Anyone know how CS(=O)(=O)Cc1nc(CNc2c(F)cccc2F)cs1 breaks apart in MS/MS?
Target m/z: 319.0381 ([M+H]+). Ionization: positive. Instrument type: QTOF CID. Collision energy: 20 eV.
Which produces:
moderate, 5-30%: [240.053 [C11H10F2N2S+], 111.014 [C5H5NS+], 319.039 [C12H13F2N2O2S2+], 239.045 [C11H9F2N2S+]]
intense, >30%: [190.000 [C6H8NO2S2+]]
Ion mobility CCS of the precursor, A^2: 166.5
